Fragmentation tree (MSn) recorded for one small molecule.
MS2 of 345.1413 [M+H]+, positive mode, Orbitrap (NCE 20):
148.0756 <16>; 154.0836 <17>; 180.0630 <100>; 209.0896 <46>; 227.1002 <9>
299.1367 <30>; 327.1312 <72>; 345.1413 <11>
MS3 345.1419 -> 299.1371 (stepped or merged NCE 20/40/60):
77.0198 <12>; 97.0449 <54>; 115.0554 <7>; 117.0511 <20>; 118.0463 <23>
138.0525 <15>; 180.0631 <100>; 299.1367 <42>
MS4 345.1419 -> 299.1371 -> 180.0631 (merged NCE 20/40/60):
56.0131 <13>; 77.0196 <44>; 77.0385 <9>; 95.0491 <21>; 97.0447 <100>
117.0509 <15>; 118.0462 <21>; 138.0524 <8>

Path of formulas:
C16H20F3N2O3+ -(CH2O2)-> C15H18F3N2O+ -(C8H9N)-> C7H9F3NO+
Anyone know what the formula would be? C16H19F3N2O3
Canonical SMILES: O=C(O)C(CNC(=O)N1CCC(C(F)(F)F)CC1)c1ccccc1
